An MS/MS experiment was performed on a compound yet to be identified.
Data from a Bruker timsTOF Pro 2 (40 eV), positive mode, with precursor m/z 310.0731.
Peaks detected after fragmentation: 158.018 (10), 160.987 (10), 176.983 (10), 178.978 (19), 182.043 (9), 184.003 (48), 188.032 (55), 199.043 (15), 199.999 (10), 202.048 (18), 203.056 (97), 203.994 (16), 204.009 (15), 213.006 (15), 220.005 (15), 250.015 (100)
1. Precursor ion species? [M+H]+
2. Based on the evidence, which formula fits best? C12H14F3NO3S
3. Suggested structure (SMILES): CCCS(=O)(=O)N1CCOc2c1cccc2C(F)(F)F
